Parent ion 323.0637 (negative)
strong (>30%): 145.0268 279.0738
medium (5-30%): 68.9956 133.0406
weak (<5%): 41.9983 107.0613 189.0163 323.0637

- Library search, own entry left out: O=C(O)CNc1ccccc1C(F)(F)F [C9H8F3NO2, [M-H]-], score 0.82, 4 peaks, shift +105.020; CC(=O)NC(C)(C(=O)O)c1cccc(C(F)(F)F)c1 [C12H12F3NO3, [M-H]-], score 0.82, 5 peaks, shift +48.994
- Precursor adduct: [M-H]-
- Computed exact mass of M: 324.0722
- Which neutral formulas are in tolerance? C11H15F6O2P (-1.3 ppm), C13H8N8O3 (-3.0 ppm), C9H16ClF3N2O5 (+3.1 ppm), C15H11F3N2O3 (-3.7 ppm); 46 CHNOPSFCl formulas within 5 ppm
- Which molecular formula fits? C15H11F3N2O3
- Formula, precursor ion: C15H10F3N2O3-
- Which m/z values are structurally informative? 41.9983 = cyanate
- Structure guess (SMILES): Cc1cccc(NC(=O)c2ccc(C(F)(F)F)cc2C(=O)O)n1
- Which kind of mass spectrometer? Orbitrap ID-X, MSn scans merged into one pseudo-MS2
- Energy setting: stepped or merged NCE 15/20/40/60
